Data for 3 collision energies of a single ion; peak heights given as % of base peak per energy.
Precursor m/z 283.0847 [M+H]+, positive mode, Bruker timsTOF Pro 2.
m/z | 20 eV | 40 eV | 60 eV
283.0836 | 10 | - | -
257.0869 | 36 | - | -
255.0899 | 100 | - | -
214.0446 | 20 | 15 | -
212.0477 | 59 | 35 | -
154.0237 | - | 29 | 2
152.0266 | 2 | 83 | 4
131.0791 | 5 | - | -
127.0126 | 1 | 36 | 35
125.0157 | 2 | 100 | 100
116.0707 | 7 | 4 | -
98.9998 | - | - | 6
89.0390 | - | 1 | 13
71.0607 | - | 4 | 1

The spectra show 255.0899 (C12H16ClN2O2+) as the strongest signal at low energy, with 125.0157 (C7H6Cl+) taking its place at high energy.
{"fragments": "255.0899 C12H16ClN2O2+; 212.0477 C10H11ClNO2+; 152.0266 C8H7ClN+; 125.0157 C7H6Cl+; 89.0390 C7H5+", "formula": "C13H15ClN2O3", "smiles": "COC(=O)CN1CCNC(=O)C1c1ccccc1Cl"}
